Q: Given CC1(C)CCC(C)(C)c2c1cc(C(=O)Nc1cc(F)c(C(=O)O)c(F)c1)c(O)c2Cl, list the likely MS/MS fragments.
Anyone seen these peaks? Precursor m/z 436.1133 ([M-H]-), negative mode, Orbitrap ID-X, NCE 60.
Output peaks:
88.0192 : 125
108.0254 : 109 = C6H3FN-
128.0316 : 999 = C6H4F2N-
172.0215 : 92 = C7H4F2NO2-
354.1050 : 91 = C21H18ClFNO-
372.1157 : 336 = C21H20ClFNO2-
392.1218 : 47 = C21H21ClF2NO2-
